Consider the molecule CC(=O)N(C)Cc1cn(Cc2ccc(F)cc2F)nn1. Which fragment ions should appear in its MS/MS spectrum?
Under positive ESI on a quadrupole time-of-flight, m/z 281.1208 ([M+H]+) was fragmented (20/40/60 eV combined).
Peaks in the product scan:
Minor, up to 5%: 153.0506
Intermediate, 5 to 30%: 101.0205 107.0299 133.0453 140.0316 180.0624 239.1108 [C11H13F2N4+]
Dominant, over 30%: 127.0360 [C7H5F2+]
